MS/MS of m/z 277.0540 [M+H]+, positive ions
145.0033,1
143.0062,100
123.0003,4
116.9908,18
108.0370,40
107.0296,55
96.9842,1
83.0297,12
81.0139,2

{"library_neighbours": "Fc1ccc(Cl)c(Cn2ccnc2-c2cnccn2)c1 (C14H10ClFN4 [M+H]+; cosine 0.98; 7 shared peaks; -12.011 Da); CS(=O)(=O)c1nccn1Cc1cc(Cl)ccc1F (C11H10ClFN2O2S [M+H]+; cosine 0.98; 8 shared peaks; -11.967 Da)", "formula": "C14H10ClFN2O", "smiles": "Cc1ccn(Cc2ccc(F)cc2Cl)c(=O)c1C#N", "instrument": "Bruker timsTOF Pro 2", "collision_energy": "60 eV", "ccs": "158.8"}
